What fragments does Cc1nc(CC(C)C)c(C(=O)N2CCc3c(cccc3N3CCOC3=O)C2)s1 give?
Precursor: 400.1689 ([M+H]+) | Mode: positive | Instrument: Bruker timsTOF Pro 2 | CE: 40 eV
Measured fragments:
Peak m/z   Height
113.042    0.04
115.055    0.03
123.027    0.07
130.066    0.10
140.017    0.05
140.053    0.21
141.037    0.08
143.074    0.04
154.069    0.07
158.097    0.18
164.053    0.46
182.064    1.00
202.087    0.25
217.098    0.05
245.093    0.04
400.170    0.11
Ion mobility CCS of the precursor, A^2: 194.1
